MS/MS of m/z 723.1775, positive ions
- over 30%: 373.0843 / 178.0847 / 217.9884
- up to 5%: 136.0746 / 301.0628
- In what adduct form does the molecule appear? [2M+Na]+
- Elemental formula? C16H18N2O5S
- Give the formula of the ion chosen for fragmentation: C32H36N4NaO10S2+
- What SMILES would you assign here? O=C(O)CCN(CC1CCCO1)C(=O)c1ncoc1-c1cccs1
- MS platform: Bruker timsTOF Pro 2
- Which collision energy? 60 eV
- Collision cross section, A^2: 252.0
